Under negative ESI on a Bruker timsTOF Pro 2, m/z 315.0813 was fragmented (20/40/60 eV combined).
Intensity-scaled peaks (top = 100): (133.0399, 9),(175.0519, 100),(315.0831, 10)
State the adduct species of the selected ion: [M-H]-
Which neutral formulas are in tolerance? C16H16N2O3S (+1.3 ppm), C13H14F6O2 (-3.9 ppm), C14H21O4PS (-3.9 ppm), C11H22FO5PS (-7.5 ppm), C9H21N2O6PS (+8.8 ppm); 63 CHNOPSFCl formulas within 10 ppm
Molecular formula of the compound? C16H16N2O3S
PRECURSOR_FORMULA: C16H15N2O3S-
Which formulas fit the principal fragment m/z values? 175.0519 C9H7N2O2-; 133.0399 C7H5N2O-
The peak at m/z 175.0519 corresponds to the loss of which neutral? C7H8OS
What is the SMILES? CC(=O)Nc1cccc(NC(=O)c2cc3c(s2)CCOC3)c1
